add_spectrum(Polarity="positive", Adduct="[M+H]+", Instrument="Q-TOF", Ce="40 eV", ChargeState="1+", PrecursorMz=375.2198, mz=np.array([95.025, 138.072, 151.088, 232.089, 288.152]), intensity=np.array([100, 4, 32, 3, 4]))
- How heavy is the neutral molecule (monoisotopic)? 374.2118
- What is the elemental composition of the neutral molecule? C20H27FN4O2
- Proposed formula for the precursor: C20H28FN4O2+
- Fragment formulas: 288.152 C16H19FN3O+; 232.089 C12H11FN3O+; 138.072 C8H9FN+
- Which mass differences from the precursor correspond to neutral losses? C4H9NO (morpholine) to 288.152
- Present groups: amide; tertiary amine; benzene ring; morpholine; pyrazole; aryl fluoride
- Compound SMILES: CC(C)(C)n1cc(C(=O)NCC(c2cccc(F)c2)N2CCOCC2)cn1
- What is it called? 1-tert-butyl-N-[2-(3-fluorophenyl)-2-(morpholin-4-yl)ethyl]-1H-pyrazole-4-carboxamide
